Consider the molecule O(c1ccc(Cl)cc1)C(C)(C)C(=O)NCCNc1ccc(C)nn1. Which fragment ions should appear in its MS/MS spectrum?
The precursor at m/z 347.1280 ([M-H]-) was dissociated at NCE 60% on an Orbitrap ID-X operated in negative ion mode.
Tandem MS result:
high (> 30 %): 108.056; 126.011; 126.995. mid (5–30 %): 109.040; 122.072. low (≤ 5 %): 52.019.
